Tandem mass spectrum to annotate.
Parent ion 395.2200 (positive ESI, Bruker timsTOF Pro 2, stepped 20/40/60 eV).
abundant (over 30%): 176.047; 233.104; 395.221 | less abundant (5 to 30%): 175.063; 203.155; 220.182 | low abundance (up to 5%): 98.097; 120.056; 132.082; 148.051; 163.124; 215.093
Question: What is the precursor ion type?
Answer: [M+H]+
Question: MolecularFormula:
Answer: C21H26N6O2
Question: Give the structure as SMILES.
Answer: CC(CNC(=O)c1cnc2c(cnn2C)c1O)N1CCN(c2ccccc2)CC1
